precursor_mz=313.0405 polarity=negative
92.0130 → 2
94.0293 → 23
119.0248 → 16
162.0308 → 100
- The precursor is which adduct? [M-H]-
- Possible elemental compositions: C14H10N4O3S (+1.3 ppm), C17H6F4N2 (+3.4 ppm), C10H18O7S2 (-5.2 ppm); 83 CHNOPSFCl formulas within 10 ppm
- State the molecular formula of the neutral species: C14H10N4O3S
- Determine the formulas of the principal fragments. 119.0248 C6H3N2O-, 94.0293 C5H4NO-
- Substructures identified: amide; pyridine; furan
- Deduced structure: o1cccc1C=Cc1nnc(NC(=O)c2cncc(O)c2)s1
- Identified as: N-{5-[2-(furan-2-yl)ethenyl]-1,3,4-thiadiazol-2-yl}-5-hydroxypyridine-3-carboxamide
- MS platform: Bruker timsTOF Pro 2
- CE: 40 eV
- Collision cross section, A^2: 185.7
